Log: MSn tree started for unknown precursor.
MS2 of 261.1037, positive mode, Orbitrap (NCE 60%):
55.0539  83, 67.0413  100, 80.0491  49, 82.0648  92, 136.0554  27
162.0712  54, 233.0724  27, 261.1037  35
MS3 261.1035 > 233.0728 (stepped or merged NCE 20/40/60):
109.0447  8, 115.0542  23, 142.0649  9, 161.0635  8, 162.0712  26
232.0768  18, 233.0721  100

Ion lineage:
C14H14FN2O2+ -(C2H4)-> C12H10FN2O2+
Name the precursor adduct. [M+H]+. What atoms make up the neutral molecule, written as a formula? C14H13FN2O2. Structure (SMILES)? Cc1cc(F)c(C(=O)O)cc1-n1cnc(C2CC2)c1.
